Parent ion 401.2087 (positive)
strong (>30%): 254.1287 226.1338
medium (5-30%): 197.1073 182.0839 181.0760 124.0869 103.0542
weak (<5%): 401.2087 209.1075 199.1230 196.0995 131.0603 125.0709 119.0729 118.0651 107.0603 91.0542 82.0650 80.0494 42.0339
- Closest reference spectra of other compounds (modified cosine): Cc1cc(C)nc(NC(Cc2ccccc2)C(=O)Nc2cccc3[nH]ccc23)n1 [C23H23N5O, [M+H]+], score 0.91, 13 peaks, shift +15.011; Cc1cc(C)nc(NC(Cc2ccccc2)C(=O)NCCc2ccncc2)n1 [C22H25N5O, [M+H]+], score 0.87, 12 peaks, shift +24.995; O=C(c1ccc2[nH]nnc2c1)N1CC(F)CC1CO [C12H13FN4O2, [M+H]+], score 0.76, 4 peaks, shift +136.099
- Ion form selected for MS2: [M+H]+
- Formula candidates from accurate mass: C21H33ClO5 (-0.6 ppm), C23H24N6O (+0.7 ppm), C15H34ClN4O4P (+2.0 ppm), C13H30FN6O5P (+3.7 ppm), C22H29ClN4O (-3.9 ppm); 43 CHNOPSFCl formulas within 5 ppm
- Which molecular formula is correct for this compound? C23H24N6O
- Can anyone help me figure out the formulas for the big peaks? 254.1287 C15H16N3O+, 226.1338 C14H16N3+, 197.1073 C13H13N2+
- Any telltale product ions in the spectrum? 91.0542 = benzyl/tropylium
- Give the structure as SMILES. Cc1cc(C)nc(NC(Cc2ccccc2)C(=O)NCc2nc3ccccc3[nH]2)n1
- MS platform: Orbitrap ID-X, MSn scans merged into one pseudo-MS2
- Which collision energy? stepped or merged NCE 20/30/40/60
